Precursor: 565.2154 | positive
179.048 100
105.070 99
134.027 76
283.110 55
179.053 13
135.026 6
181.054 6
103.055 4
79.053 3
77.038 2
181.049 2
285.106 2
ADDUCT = [2M+H]+
FORMULA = C13H18N2O3S
PRECURSOR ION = C26H37N4O6S2+
FRAGMENTS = 283.110 C13H19N2O3S+; 179.048 C5H11N2O3S+; 134.027 C4H8NO2S+; 105.070 C8H9+; 103.055 C8H7+; 79.053 C6H7+
DIAGNOSTIC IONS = 77.038 = phenyl
RDBE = 6
SMILES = CC(NC(=O)CN1CCCS1(=O)=O)c1ccccc1
INSTRUMENT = Bruker timsTOF Pro 2
COLLISION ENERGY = stepped 20/40/60 eV
